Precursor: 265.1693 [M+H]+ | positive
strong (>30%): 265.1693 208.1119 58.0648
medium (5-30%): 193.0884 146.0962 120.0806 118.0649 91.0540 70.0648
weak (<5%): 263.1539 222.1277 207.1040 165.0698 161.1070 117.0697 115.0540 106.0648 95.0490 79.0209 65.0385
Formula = C18H20N2
Precursor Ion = C18H21N2+
Fragments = 208.1119 C15H14N+; 118.0649 C8H8N+; 58.0648 C3H8N+
Class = Organoheterocyclic compounds > Benzazepines > Dibenzazepines
Smiles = CN1CCN2c3ccccc3Cc3ccccc3C2C1
Name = mianserin
Instrument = Orbitrap ID-X, MSn scans merged into one pseudo-MS2
Collision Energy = merged NCE 20/40/45/60
